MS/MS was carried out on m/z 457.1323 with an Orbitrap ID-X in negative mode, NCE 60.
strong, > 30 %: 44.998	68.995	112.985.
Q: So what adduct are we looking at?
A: [M+Cl]-
Q: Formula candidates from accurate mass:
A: C19H26N4O5S (+1.2 ppm), C17H34ClF2O3PS (+1.4 ppm), C12H23F5N8OS (-1.6 ppm), C20H19FN8O2 (+3.3 ppm), C12H20F6N8O2 (+3.7 ppm); 93 CHNOPSFCl formulas within 5 ppm
Q: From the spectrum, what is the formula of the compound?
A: C19H26N4O5S
Q: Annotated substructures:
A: amide; sulfone; methoxy; tertiary amine; benzene ring; pyrrolidine
Q: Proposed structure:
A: c1(OC)ccc(S(=O)(=O)CCc2noc(C(=O)NCC3CCCN3CC)n2)cc1
Q: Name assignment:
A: N-[(1-ETHYLPYRROLIDIN-2-YL)METHYL]-3-[2-(4-METHOXYBENZENESULFONYL)ETHYL]-1,2,4-OXADIAZOLE-5-CARBOXAMIDE
